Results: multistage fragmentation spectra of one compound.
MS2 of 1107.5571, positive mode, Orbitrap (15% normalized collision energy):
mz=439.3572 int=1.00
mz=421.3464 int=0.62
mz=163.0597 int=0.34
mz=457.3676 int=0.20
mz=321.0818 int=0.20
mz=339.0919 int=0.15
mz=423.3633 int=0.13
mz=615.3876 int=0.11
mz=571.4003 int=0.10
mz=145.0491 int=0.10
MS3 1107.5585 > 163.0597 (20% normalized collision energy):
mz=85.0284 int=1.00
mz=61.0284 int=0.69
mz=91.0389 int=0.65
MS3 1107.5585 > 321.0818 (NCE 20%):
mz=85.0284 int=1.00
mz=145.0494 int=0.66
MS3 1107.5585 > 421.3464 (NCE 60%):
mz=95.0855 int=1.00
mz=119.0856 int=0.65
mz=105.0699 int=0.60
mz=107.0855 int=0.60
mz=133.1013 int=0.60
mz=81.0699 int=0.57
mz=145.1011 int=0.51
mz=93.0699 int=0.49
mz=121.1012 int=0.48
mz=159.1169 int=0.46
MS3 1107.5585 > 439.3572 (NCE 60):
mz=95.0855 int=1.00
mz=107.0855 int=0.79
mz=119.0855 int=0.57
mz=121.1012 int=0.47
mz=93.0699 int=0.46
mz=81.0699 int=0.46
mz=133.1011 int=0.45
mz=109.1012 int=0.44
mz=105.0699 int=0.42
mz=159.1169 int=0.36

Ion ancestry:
C53H87O24+ -(C47H76O19)-> C6H11O5+
C53H87O24+ -(C41H70O14)-> C12H17O10+
Fragmented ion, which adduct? [M+H]+
What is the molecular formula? C53H86O24
Class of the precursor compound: Prenol lipids / Terpene glycosides
Structural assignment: CC1(C)CC2C3=CCC4C5(C)CCC(OC6OC(C(=O)O)C(O)C(O)C6OC6OC(CO)C(O)C(O)C6O)C(C)(CO)C5CCC4(C)C3(C)CCC2(C)C(OC2OCC(O)C(OC3OC(CO)C(O)C(O)C3O)C2O)C1O
